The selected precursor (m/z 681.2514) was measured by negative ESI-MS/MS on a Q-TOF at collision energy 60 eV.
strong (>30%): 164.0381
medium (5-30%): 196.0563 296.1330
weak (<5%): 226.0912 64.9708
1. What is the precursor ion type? [2M-H]-
2. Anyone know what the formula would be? C16H23NO5S
3. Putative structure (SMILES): Cc1cc(C)c(S(=O)(=O)N(C)C2CCOC2)c(C)c1CC(=O)O
